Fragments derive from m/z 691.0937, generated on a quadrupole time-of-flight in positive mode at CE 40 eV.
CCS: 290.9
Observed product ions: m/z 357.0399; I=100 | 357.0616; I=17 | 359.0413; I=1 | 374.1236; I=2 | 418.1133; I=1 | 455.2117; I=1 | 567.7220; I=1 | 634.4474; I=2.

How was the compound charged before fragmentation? [2M+Na]+. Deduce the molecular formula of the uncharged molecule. C16H12ClFN2O3. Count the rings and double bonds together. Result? 11.
